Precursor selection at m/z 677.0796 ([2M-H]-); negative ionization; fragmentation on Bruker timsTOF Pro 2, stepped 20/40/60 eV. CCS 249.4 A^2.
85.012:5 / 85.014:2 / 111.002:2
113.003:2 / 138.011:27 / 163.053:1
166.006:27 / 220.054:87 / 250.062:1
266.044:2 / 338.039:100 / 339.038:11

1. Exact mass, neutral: 339.0444
2. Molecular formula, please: C14H14ClN3O3S
3. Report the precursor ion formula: C28H27Cl2N6O6S2-
4. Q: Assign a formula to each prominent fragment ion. 166.006 C8H5ClNO-; 138.011 C7H5ClN-
5. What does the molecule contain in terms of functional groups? carboxylic acid; amide; benzene ring; aryl chloride
6. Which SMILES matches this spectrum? CCc1nnsc1C(=O)N(CC(=O)O)Cc1ccc(Cl)cc1
7. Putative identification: 2-{N-[(4-chlorophenyl)methyl]-1-(4-ethyl-1,2,3-thiadiazol-5-yl)formamido}acetic acid
